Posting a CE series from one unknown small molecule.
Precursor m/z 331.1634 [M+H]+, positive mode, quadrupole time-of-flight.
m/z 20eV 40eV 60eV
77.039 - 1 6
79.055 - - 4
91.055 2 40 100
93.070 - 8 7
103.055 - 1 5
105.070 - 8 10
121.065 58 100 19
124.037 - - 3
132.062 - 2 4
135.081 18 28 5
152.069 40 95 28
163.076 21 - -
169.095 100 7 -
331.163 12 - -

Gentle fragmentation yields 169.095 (C6H12F3N2+) as the main ion, while stronger fragmentation makes 91.055 (C7H7+) the main ion.
Which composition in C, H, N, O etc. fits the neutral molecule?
C16H21F3N2O2
In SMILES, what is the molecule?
COc1ccccc1CCC(=O)N1CC(N)CCC1C(F)(F)F
